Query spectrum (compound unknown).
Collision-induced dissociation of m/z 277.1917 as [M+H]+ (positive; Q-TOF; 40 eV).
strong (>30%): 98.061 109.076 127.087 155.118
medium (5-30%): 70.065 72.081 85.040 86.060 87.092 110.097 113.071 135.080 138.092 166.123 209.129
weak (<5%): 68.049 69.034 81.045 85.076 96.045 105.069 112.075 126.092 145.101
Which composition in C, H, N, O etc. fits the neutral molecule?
C16H24N2O2
Compound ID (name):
1-(3-aminopyrrolidin-1-yl)-4-(3,4-dimethylphenoxy)butan-1-one
Inferred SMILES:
Cc1ccc(OCCCC(=O)N2CCC(N)C2)cc1C
